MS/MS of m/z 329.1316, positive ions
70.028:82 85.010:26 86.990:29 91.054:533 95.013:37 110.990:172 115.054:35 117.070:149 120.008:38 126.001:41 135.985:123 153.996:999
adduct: [M+H]+
candidate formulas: C18H20N2O2S (-0.7 ppm), C18H17F5 (-2.2 ppm), C19H21O3P (+4.5 ppm); 28 CHNOPSFCl formulas within 5 ppm
formula: C18H20N2O2S
diagnostic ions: 91.054 = benzyl/tropylium
smiles: NC(=O)c1csc(C(=O)N2CCCC2CCc2ccccc2)c1
instrument: Orbitrap ID-X
collision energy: NCE 60%
